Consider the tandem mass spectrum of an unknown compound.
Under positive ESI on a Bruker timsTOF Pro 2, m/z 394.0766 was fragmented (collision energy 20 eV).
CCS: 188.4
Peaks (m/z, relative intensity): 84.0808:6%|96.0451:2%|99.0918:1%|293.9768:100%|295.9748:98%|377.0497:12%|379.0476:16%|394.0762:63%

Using [M+H]+, the arithmetic 394.0766 - 1.0073 gives 393.0693 Da for M.
Elemental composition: C17H20BrN3O3, +1.3 ppm, RDBE 9.
The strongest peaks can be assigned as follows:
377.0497 C17H18BrN2O3+, loss of ammonia (H3N)
293.9768 C12H9BrNO3+, loss of C5H12N2
84.0808 C5H10N+, loss of C12H11BrN2O3; tetrahydropyridinium (piperidine type)
Cleaved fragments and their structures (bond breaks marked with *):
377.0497 *C1CCN(C(=O)c2ccc(OCc3cc(C)no3)c(Br)c2)CC1
293.9768 *C(=O)c1ccc(OCc2cc(C)no2)c(Br)c1
Output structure Cc1cc(COc2ccc(C(=O)N3CCC(N)CC3)cc2Br)on1, formula C17H20BrN3O3.
